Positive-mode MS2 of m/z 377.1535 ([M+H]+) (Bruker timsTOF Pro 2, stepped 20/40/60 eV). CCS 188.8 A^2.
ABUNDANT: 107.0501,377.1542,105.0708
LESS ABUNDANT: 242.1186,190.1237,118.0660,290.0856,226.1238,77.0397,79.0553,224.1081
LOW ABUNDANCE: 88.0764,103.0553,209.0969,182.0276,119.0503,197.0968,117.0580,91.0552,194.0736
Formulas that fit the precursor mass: C19H24N2O4S (+1.4 ppm), C20H20N6S (-2.1 ppm), C16H22F6O3 (-2.9 ppm), C15H20N8O2S (+8.6 ppm), C11H25FN4O7S (+9.1 ppm); 108 CHNOPSFCl formulas within 10 ppm. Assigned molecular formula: C19H24N2O4S. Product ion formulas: 290.0856 C15H16NO3S+; 226.1238 C15H16NO+; 224.1081 C15H14NO+; 118.0660 C8H8N+; 107.0501 C7H7O+; 105.0708 C8H9+; 79.0553 C6H7+; 77.0397 C6H5+. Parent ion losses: C4H9NO (morpholine) to 290.0856. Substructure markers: 77.0397 = phenyl. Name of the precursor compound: 3-{[({2-[(morpholine-4-sulfonyl)methyl]phenyl}methyl)amino]methyl}phenol. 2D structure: c1cccc(CNCc2cccc(O)c2)c1CS(=O)(=O)N1CCOCC1.
